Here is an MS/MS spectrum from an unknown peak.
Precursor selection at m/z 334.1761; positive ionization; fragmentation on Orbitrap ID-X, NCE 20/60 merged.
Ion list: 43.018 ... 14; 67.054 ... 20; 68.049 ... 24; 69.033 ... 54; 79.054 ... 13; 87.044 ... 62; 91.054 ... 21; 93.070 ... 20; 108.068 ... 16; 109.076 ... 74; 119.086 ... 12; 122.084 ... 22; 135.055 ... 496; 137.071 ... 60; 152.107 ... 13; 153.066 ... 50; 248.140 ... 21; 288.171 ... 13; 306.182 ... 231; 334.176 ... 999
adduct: [M+H]+
fragments: 306.182 C16H24N3O3+; 137.071 C7H9N2O+; 135.055 C7H7N2O+; 109.076 C6H9N2+; 87.044 C4H7O2+; 69.033 C4H5O+
formula: C17H23N3O4
rdbe: 8
smiles: O=C(O)C1CCC(C2CCN(C(=O)c3cnc4n3CCC4)CC2)O1
